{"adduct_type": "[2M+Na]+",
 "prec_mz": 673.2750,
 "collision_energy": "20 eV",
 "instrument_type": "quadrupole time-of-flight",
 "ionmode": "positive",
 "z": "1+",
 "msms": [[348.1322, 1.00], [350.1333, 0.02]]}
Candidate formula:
C18H19N3O3
Assign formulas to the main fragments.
348.1322 C18H19N3NaO3+
